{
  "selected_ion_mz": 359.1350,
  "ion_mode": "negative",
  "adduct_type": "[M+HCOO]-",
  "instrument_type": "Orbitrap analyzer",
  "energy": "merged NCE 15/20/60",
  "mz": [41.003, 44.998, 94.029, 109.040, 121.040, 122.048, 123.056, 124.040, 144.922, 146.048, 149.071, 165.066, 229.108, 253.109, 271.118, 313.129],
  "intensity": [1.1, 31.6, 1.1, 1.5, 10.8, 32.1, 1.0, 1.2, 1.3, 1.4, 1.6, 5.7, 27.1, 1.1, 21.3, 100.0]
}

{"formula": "C16H18N4O3", "fragments": "313.129 C16H17N4O3-; 271.118 C14H15N4O2-; 165.066 C8H9N2O2-; 122.048 C6H6N2O-; 121.040 C6H5N2O-", "neutral_losses": "CH2O2 (formic acid from the adduct) to 313.129", "smiles": "CC(=O)Nc1ccc(Oc2ccc(NC(C)=O)c(N)c2)cc1N"}
